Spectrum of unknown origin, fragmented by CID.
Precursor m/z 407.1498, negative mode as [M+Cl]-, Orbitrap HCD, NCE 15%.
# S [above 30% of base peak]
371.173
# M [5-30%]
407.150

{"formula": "C19H24N4O4", "smiles": "CC(C)C(NC(=O)c1ccccc1)C(=O)NCc1cc(=O)n(C)c(=O)n1C"}
